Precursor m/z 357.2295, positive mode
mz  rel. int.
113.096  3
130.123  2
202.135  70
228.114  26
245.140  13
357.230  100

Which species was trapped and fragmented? [M+H]+. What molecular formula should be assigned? C20H28N4O2. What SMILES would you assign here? Cc1cc(C)cc(-n2nc(NC(=O)NC(C)C3CCOCC3)cc2C)c1. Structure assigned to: 3-[1-(3,5-dimethylphenyl)-5-methyl-1H-pyrazol-3-yl]-1-[1-(oxan-4-yl)ethyl]urea. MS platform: Bruker timsTOF Pro 2. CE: 20 eV. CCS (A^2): 201.3.
